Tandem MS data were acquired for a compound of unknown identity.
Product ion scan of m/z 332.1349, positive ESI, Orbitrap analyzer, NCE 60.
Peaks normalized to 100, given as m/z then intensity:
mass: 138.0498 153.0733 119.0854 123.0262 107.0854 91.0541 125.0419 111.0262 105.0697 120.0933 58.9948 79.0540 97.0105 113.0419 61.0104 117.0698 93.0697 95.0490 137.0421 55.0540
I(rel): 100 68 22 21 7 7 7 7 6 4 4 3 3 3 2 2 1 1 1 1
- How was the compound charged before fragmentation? [M+H]+
- Monoisotopic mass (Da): 331.1276
- Any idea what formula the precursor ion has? C15H26NO3S2+
- Annotated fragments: 153.0733 C9H13S+; 138.0498 C8H10S+; 123.0262 C7H7S+
- Give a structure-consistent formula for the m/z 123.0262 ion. C7H7S+
- The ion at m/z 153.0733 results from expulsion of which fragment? C6H13NO3S
- Proposed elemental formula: C15H25NO3S2
- Ring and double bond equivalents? 4
- Present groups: alcohol, secondary amine, thiophene
- Please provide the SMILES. CC(C)(C)c1ccc(CNCC2(O)CCS(=O)(=O)CC2)s1
- Identified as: 4-({[(5-tert-butylthiophen-2-yl)methyl]amino}methyl)-4-hydroxy-1lambda6-thiane-1,1-dione
